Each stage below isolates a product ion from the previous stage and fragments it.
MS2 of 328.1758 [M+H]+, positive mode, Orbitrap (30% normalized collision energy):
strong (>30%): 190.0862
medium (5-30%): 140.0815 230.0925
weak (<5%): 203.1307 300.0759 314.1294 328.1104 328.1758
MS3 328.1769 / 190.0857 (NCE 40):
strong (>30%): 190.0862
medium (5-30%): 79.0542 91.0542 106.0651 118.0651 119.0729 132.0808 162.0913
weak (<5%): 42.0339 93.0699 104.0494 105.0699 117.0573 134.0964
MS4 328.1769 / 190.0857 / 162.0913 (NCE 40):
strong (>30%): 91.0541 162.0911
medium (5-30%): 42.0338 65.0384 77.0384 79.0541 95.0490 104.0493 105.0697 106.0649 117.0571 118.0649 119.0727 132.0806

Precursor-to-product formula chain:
C17H22N5O2+, minus C6H10N4 gives C11H12NO2+, minus CO gives C10H12NO+
- Give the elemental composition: C17H21N5O2
- Putative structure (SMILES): O=C(c1ccc(N2CCOCC2)cc1)N1CC(Cn2ccnn2)C1
